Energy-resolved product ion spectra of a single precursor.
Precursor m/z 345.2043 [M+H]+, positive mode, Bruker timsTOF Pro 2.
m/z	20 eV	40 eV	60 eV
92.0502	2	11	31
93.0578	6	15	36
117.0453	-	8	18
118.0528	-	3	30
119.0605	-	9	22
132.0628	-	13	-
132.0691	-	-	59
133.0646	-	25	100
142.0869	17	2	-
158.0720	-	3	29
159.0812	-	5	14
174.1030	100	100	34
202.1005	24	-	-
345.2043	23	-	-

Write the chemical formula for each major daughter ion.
142.0869 C7H12NO2+; 132.0691 C8H8N2+; 119.0605 C7H7N2+; 118.0528 C7H6N2+; 93.0578 C6H7N+; 92.0502 C6H6N+
State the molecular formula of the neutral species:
C17H24N6O2
Structure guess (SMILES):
C1CN(C(=O)C(CC)Nc2nnnn2-c2ccccc2)CC(C)(C)O1
Any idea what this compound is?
1-(2,2-dimethylmorpholin-4-yl)-2-[(1-phenyl-1H-1,2,3,4-tetrazol-5-yl)amino]butan-1-one
